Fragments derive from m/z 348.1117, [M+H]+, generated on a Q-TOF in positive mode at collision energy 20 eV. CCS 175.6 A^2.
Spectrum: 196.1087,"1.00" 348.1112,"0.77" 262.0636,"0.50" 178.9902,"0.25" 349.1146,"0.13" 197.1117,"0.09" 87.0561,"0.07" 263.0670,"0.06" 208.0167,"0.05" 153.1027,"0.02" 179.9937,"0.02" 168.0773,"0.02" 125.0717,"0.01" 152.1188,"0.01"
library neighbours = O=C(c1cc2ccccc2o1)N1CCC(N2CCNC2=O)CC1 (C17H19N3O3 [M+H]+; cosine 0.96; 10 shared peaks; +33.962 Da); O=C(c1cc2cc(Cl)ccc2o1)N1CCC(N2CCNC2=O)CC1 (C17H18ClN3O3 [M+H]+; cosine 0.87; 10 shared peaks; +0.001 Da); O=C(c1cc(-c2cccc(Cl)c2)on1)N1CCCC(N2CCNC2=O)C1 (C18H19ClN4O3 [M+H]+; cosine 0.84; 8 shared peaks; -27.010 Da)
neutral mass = 347.1037
formula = C17H18ClN3O3
fragments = 262.0636 C14H13ClNO2+, 208.0167 C10H7ClNO2+, 196.1087 C9H14N3O2+, 178.9902 C9H4ClO2+, 87.0561 C3H7N2O+
smiles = O=C(c1oc2ccccc2c1Cl)N1CCC(N2CCNC2=O)CC1
